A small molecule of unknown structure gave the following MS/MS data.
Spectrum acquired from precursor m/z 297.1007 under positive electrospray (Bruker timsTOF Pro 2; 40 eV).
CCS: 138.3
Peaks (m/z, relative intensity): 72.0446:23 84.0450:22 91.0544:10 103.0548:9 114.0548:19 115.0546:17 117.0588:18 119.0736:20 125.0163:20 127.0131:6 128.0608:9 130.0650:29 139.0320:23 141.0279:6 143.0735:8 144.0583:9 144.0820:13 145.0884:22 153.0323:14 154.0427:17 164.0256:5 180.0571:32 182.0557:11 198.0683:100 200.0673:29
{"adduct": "[M+H]+", "neutral_mass": "296.0928", "diagnostic_ions": "125.0163 = chlorobenzyl", "formula": "C14H17ClN2O3", "rdbe": "7", "groups": "amide; alcohol; secondary amine; benzene ring; morpholine; aryl chloride", "smiles": "O=C(N1CCOC(c2cccc(Cl)c2)C1)C1(O)CNC1"}
